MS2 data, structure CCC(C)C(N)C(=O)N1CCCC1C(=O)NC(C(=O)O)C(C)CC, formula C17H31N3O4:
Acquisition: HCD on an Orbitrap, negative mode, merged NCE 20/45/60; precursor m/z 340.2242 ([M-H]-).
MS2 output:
BEGIN PEAKS
129.103 -- 0.029,
130.087 -- 0.101,
155.118 -- 0.076,
183.150 -- 0.293,
209.129 -- 0.028,
227.139 -- 0.035,
296.234 -- 0.035,
340.223 -- 1.000
END PEAKS
